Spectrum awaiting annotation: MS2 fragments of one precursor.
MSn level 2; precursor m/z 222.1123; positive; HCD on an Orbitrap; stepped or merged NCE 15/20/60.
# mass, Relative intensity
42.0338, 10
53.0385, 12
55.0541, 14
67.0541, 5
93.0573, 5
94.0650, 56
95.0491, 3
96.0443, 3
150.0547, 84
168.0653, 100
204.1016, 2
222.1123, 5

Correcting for [M+H]+, the parent compound comes out at 222.1123 - 1.0073 = 221.1050 Da.
Candidate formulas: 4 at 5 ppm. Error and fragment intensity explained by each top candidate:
C10H17F2NS +0.2 ppm, 69%
C12H15NO3 -0.8 ppm, 100%
C6H16N5O2P +3.9 ppm, 65%
A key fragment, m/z 150.0547, matches C8H8NO2+ derived from C12H15NO3 and has no counterpart in C10H17F2NS.
Top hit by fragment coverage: C12H15NO3 [-0.8 ppm, RDBE 6]
Peak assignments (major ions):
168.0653 C8H10NO3+, loss of C4H6
150.0547 C8H8NO2+, loss of C4H8O
94.0650 C6H8N+, loss of C6H8O3
55.0541 C4H7+, loss of C8H9NO3
53.0385 C4H5+, loss of C8H11NO3
It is 2-cyclobutoxy-4,6-dimethylpyridine-3-carboxylic acid, C12H15NO3; SMILES string Cc1cc(C)c(C(=O)O)c(OC2CCC2)n1.
